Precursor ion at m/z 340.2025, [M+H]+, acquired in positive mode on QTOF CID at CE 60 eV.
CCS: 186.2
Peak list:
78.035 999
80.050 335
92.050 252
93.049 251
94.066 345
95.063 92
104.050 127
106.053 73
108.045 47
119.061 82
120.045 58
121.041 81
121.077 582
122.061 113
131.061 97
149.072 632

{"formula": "C20H25N3O2", "smiles": "CN(C)c1ncccc1C(=O)N1CCC(OCc2ccccc2)CC1", "name": "3-[4-(benzyloxy)piperidine-1-carbonyl]-N,N-dimethylpyridin-2-amine"}
